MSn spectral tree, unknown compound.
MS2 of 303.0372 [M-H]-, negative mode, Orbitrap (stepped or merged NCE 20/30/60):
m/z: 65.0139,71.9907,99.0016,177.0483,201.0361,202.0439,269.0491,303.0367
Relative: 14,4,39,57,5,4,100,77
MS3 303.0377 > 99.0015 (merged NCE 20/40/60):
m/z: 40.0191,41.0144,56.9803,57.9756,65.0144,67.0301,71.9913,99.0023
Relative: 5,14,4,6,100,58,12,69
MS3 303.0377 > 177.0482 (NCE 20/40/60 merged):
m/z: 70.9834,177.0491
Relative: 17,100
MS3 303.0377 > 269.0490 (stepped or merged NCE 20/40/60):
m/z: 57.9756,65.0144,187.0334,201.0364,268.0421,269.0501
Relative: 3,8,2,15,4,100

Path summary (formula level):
C13H11N4OS2- -(C10H8N2OS)-> C3H3N2S-
C13H11N4OS2- -(C4H2N2OS)-> C9H9N2S-
C13H11N4OS2- -(H2S)-> C13H9N4OS-
1. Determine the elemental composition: C13H12N4OS2
2. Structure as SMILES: Cc1cc(C)c2c(N)c(C(=O)Nc3nccs3)sc2n1
